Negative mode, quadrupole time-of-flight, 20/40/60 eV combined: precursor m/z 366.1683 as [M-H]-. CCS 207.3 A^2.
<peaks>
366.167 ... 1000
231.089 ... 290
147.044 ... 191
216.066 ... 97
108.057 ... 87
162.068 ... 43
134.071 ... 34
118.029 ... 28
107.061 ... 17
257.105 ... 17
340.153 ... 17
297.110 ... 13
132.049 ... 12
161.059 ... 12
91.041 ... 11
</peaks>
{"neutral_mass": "367.1757", "candidate_formulas": "C18H21N7O2 (-0.3 ppm), C26H22FN (+5.3 ppm), C15H25N7O2S (-9.4 ppm); 53 CHNOPSFCl formulas within 10 ppm", "formula": "C18H21N7O2", "precursor_ion": "C18H20N7O2-", "rdbe": "12", "smiles": "Cc1cc(C(=O)N2CCN(c3ccnc(C)n3)CC2)c2c(=O)[nH]n(C)c2n1"}
